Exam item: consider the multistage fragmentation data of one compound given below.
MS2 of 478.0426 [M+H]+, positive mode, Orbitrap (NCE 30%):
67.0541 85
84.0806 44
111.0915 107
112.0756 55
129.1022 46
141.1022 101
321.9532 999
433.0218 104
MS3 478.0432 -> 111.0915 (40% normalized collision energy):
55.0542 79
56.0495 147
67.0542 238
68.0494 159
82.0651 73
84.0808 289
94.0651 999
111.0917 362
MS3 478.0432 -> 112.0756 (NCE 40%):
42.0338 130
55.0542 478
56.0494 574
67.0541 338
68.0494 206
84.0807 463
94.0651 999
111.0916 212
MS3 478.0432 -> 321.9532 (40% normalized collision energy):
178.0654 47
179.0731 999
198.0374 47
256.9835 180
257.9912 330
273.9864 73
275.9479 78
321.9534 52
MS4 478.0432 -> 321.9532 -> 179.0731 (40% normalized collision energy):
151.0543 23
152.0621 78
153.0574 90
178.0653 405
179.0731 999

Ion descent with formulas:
C20H21BrN3O4S+ -(C14H10BrNO4S)-> C6H11N2+
C20H21BrN3O4S+ -(C14H11BrN2O3S)-> C6H10NO+
C20H21BrN3O4S+ -(C7H12N2O2)-> C13H9BrNO2S+
Determine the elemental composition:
C20H20BrN3O4S
Assigned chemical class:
Benzothiazines
Substance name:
1-[(9-BROMO-5,5-DIOXIDO-6H-DIBENZO[C,E][1,2]THIAZIN-6-YL)ACETYL]-4-PIPERIDINECARBOXAMIDE
Connectivity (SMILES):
NC(=O)C1CCN(C(=O)CN2c3ccc(Br)cc3-c3ccccc3S2(=O)=O)CC1
